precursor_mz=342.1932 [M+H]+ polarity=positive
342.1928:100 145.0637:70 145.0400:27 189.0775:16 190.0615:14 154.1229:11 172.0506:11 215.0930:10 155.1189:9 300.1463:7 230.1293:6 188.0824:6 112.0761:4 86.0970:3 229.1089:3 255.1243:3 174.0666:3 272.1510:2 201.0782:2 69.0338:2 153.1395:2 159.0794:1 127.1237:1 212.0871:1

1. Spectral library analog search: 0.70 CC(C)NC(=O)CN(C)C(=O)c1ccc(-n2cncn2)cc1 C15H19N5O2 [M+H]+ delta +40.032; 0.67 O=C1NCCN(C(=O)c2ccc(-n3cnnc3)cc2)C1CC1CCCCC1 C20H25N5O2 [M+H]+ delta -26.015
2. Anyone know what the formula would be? C18H23N5O2
3. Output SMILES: CCCN1CCN(C(=O)c2ccc(-n3cnnc3)cc2)C(C)(C)C1=O
4. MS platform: Bruker timsTOF Pro 2
5. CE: 40 eV
6. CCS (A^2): 199.5
